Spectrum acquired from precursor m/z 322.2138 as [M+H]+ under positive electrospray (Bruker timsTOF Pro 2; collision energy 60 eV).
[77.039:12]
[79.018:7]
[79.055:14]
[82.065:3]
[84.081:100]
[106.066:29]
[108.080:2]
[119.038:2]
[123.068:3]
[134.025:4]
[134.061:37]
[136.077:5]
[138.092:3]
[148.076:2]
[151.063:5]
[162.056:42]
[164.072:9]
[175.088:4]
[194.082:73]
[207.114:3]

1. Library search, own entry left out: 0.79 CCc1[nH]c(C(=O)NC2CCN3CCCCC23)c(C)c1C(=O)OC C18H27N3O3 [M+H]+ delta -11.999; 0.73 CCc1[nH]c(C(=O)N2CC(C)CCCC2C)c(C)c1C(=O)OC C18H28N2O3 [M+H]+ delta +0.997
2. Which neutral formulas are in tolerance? C17H27N3O3 (+4.0 ppm), C14H31N3O3S (-6.5 ppm), C10H24FN9O2 (+8.8 ppm), C14H29ClFN5 (-9.4 ppm), C17H30ClF2N (+9.5 ppm); 16 CHNOPSFCl formulas within 10 ppm
3. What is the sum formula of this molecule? C17H27N3O3
4. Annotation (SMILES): CCc1[nH]c(C(=O)N2CCCC2CN(C)C)c(C)c1C(=O)OC
